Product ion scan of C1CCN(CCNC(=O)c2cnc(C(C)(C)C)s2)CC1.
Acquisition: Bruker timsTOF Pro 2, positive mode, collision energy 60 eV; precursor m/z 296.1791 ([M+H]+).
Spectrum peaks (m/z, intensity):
"peak_mz","int","assignment"
"83.991","999","C3H2NS+"
"111.986","124","C4H2NOS+"
"112.113","55","C7H14N+"
"124.023","54","C6H6NS+"
"125.030","225","C6H7NS+"
"138.002","99","C6H4NOS+"
"139.046","348","C7H9NS+"
"140.053","500","C7H10NS+"
"143.028","54","C5H7N2OS+"
"152.054","102","C8H10NS+"
"153.025","156","C7H7NOS+"
"168.048","211","C8H10NOS+"
"181.044","412","C8H9N2OS+"
"195.059","139","C9H11N2OS+"
"196.067","345","C9H12N2OS+"
"211.091","123","C10H15N2OS+"
Collision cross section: 178.0
